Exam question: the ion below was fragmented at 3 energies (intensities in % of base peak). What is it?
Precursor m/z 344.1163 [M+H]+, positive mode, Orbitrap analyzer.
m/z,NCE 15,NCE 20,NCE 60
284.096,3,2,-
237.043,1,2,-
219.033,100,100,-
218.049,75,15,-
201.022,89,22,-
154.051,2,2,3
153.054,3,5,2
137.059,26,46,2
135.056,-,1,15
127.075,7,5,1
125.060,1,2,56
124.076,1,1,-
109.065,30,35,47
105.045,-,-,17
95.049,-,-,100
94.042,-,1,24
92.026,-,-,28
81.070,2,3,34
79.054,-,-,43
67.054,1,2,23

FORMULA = C15H21NO6S
SMILES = C(C(=O)O)C1(NS(=O)(=O)c2cc(OC)ccc2OC)CCCC1
